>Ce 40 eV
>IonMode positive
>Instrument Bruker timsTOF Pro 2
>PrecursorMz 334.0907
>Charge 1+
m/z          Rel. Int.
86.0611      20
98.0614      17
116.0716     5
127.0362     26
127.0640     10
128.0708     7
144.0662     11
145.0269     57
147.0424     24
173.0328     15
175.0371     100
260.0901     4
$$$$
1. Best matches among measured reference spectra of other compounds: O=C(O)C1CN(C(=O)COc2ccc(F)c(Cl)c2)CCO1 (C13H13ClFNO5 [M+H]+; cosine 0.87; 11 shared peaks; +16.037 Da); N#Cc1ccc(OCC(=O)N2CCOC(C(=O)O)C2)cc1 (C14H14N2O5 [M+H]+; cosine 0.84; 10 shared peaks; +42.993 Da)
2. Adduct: [M+H]+
3. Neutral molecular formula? C14H14F3NO5
4. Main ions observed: 175.0371 C8H6F3O+; 147.0424 C7H6F3+; 145.0269 C7H4F3+; 98.0614 C5H8NO+; 86.0611 C4H8NO+
5. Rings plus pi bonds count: 7
6. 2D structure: O=C(O)C1CN(C(=O)COc2ccc(C(F)(F)F)cc2)CCO1
